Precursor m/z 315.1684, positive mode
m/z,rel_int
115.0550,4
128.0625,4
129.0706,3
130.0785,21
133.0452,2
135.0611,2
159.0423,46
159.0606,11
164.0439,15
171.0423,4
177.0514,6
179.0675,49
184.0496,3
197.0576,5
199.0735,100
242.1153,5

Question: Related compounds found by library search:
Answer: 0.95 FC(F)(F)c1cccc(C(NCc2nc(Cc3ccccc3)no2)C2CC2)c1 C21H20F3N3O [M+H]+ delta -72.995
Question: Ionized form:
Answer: [M+H]+
Question: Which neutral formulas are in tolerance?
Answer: C11H27N2O6P (+1.4 ppm), C16H21F3N2O (+1.7 ppm), C14H18N8O (+2.4 ppm), C13H28ClFN2OS (+5.2 ppm); 33 CHNOPSFCl formulas within 10 ppm
Question: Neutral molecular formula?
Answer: C16H21F3N2O
Question: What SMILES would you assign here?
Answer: CC(NC(c1cccc(C(F)(F)F)c1)C1CC1)C(=O)N(C)C
Question: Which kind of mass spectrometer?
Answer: Bruker timsTOF Pro 2
Question: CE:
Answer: 40 eV
Question: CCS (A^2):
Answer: 169.6
